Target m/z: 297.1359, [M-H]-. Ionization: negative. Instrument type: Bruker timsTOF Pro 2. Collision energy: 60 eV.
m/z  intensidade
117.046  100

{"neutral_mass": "298.1430", "formula": "C16H18N4O2", "precursor_ion": "C16H17N4O2-", "fragments": "117.046 C7H5N2-", "smiles": "O=C1CCC(NC(=O)c2cc3cccnc3[nH]2)C(C2CC2)N1"}
